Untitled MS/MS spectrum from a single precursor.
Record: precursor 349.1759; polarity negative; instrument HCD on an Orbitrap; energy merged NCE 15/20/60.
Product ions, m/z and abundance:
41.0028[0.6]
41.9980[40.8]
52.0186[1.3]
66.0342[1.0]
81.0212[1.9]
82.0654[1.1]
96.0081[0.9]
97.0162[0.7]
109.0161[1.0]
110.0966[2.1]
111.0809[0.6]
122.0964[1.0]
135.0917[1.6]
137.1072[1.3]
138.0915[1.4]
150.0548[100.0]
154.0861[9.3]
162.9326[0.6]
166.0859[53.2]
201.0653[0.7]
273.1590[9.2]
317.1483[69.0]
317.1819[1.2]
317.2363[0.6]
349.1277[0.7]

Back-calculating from [M-H]-, 349.1759 + 1.0073 yields a neutral mass of 350.1832 Da.
Mass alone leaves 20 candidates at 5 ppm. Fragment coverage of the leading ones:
C12H27N6O4P +0.1 ppm, 99%
C11H23FN8O4 +1.6 ppm, 76%
C16H28F2N2O2S -2.2 ppm, 96%
C18H26N2O5 -2.8 ppm, 99%
C11H26N8O3S -4.8 ppm, 99%
Rather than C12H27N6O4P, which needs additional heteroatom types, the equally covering C18H26N2O5 is selected (-2.8 ppm, RDBE 7).
Main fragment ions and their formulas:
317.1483 C17H21N2O4-, loss of methanol (CH4O)
166.0859 C9H12NO2-, loss of C9H13NO3
154.0861 C8H12NO2-, loss of C10H13NO3
150.0548 C8H8NO2-, loss of C10H17NO3
41.9980 CNO-, loss of C17H25NO4; cyanate
The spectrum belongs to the C18H26N2O5 compound COC(=O)C(CC(C)C)NC(=O)CCNC(=O)c1cccc(OC)c1.
